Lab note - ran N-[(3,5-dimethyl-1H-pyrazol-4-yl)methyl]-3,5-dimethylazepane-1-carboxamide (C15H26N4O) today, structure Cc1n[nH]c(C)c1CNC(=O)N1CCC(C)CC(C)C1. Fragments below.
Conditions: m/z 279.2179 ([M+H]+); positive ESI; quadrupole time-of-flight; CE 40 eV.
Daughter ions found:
**over 30%** 109.076 [C6H9N2+] 152.082 [C7H10N3O+]
**5 to 30%** 97.077 [C5H9N2+] 154.123 [C9H16NO+]
**up to 5%** 112.076 [C6H10NO+] 126.128 [C8H16N+] 128.144 [C8H18N+] 171.150 [C9H19N2O+]
